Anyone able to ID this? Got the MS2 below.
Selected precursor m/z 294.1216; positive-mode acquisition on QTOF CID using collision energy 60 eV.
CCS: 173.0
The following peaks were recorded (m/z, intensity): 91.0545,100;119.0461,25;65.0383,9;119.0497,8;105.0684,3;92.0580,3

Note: [M+Na]+ assumed; M = 294.1216 - 22.9892 = 271.1324 Da.
Mass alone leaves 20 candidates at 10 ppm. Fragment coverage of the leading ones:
C15H17N3O2 +1.1 ppm, 100%
C8H17N9S -1.4 ppm, 100%
C12H18FN3O3 -3.1 ppm, 100%
C10H18ClN7 +4.3 ppm, 100%
C13H22NO3P -5.0 ppm, 100%
C15H17N3O2 and C8H17N9S explain the fragments about equally well. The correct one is C15H17N3O2 (+1.1 ppm, RDBE 9).
Assign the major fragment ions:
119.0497 C8H7O+, loss of C7H10N3NaO
119.0461 C6H8NaO+, loss of C9H9N3O
91.0545 C7H7+, loss of C8H10N3NaO2
65.0383 C5H5+, loss of C10H12N3NaO2
Likely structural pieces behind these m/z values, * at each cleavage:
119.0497 *C(=O)c1ccc(C)cc1
91.0545 *c1ccc(C)cc1
Hence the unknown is c1cc(C)ccc1C(=O)N1CCCCC1c1ncon1, corresponding to C15H17N3O2.
